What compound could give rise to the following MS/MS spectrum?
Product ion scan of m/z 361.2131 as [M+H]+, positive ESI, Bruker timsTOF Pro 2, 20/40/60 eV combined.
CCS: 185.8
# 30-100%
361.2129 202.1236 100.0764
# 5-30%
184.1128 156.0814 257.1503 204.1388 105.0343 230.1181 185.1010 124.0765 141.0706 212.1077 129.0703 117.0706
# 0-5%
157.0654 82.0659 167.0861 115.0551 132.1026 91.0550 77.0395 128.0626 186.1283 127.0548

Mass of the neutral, [M+H]+ basis: 361.2131 - 1.0073 = 360.2058 Da
Of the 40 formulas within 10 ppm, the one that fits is C20H28N2O4 (+2.5 ppm, RDBE 8).
Top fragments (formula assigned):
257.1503 C12H21N2O4+, loss of C8H8
230.1181 C14H16NO2+, loss of C6H13NO2
204.1388 C13H18NO+, loss of C7H11NO3
202.1236 C13H16NO+, loss of C7H13NO3
184.1128 C13H14N+, loss of C7H15NO4
156.0814 C11H10N+, loss of C9H19NO4
124.0765 C7H10NO+, loss of C13H19NO3
105.0343 C7H5O+, loss of C13H24N2O3
100.0764 C5H10NO+, loss of C15H19NO3
Assign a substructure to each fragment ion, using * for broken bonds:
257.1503 *OC1CCCN(C(=O)NCC2CCC(CO)O2)C1*
230.1181 *C(=O)N1CCCC2OC(c3ccccc3)CC21
204.1388 *N1CCCC2OC(c3ccccc3)CC21
202.1236 *N1CCCC2OC(c3ccccc3)CC21
Formula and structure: C20H28N2O4; O=C(NCC1CCC(CO)O1)N1CCCC2OC(c3ccccc3)CC21
